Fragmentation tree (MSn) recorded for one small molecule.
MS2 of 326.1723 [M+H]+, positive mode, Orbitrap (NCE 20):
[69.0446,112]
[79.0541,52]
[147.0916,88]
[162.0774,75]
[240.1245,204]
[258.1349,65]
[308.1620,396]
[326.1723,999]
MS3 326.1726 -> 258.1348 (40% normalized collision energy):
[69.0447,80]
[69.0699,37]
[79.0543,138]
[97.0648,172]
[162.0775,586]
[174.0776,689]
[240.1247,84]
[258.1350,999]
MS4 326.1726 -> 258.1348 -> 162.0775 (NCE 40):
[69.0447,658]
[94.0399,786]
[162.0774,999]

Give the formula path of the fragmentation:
C16H20N7O+ -(C3H4N2)-> C13H16N5O+ -(C6H8O)-> C7H8N5+
1. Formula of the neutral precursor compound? C16H19N7O
2. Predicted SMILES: OC1CC(Cn2cccn2)CC1Nc1nccc(-n2ccnc2)n1
3. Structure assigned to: rac-(1R,2R)-2-{[4-(1H-imidazol-1-yl)pyrimidin-2-yl]amino}-4-[(1H-pyrazol-1-yl)methyl]cyclopentan-1-ol
